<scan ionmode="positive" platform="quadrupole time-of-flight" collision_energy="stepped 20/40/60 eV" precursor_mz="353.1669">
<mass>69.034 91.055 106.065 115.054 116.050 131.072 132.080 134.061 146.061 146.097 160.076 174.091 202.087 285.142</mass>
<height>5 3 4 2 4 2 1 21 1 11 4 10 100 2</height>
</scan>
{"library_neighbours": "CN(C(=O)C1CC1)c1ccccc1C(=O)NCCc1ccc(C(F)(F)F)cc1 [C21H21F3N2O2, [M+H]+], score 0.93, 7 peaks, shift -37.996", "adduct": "[M+H]+", "candidate_formulas": "C12H24N4O8 (+0.6 ppm), C10H24ClF3N6O2 (-1.5 ppm), C21H21FN2O2 (+2.6 ppm), C17H30Cl2O3 (+6.9 ppm), C18H25FN2O2S (-7.0 ppm); 56 CHNOPSFCl formulas within 10 ppm", "formula": "C21H21FN2O2", "fragments": "202.087 C12H12NO2+, 174.091 C11H12NO+, 160.076 C10H10NO+, 146.097 C10H12N+, 134.061 C8H8NO+, 116.050 C8H6N+, 106.065 C7H8N+, 69.034 C4H5O+", "rdbe": "12", "smiles": "CN(C(=O)C1CC1)c1ccccc1C(=O)NC1CC1c1ccc(F)cc1"}
